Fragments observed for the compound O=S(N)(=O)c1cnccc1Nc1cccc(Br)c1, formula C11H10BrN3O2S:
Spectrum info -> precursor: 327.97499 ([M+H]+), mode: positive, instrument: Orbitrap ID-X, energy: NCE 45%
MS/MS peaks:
125.01658 26
168.06800 100 C11H8N2+
232.02994 14 C11H8N2O2S+
261.97325 12
262.98117 12
293.94553 9 C11H7BrN2OS+
310.94814 9 C11H8BrN2O2S+
327.97449 35 C11H11BrN3O2S+
